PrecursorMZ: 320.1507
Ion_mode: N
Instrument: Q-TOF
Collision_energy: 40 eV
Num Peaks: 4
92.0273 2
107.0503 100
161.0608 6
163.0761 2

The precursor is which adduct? [M-H]-. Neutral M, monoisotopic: 321.1576. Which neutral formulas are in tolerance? C10H23N7O3S (-1.0 ppm), C17H23NO5 (+1.1 ppm), C16H24N3O2P (-8.2 ppm); 27 CHNOPSFCl formulas within 10 ppm. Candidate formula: C17H23NO5. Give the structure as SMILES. O(c1cccc(C)c1)C(C)C(=O)N(CC(=O)O)C1CCOCC1.
